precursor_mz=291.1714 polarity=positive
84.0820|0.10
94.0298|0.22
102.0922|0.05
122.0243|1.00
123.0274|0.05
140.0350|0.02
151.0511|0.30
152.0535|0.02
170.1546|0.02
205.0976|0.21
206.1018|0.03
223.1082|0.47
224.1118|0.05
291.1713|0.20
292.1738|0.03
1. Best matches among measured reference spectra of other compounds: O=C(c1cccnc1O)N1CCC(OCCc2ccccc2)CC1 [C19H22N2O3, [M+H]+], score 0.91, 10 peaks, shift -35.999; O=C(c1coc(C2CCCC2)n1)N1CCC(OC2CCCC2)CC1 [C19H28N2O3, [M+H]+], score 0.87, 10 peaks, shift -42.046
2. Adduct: [M+H]+
3. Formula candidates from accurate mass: C16H22N2O3 (+3.7 ppm), C16H22F4 (-5.7 ppm), C11H23ClN6O (+6.7 ppm), C13H26N2O3S (-7.9 ppm); 16 CHNOPSFCl formulas within 10 ppm
4. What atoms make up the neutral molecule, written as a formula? C16H22N2O3
5. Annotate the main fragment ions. 223.1082 C11H15N2O3+, 205.0976 C11H13N2O2+, 151.0511 C7H7N2O2+, 122.0243 C6H4NO2+, 102.0922 C5H12NO+, 94.0298 C5H4NO+, 84.0820 C5H10N+
6. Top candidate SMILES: O=C(c1cccnc1O)N1CCC(OC2CCCC2)CC1
7. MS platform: Bruker timsTOF Pro 2
8. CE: 20/40/60 eV combined
9. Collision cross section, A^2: 172.5
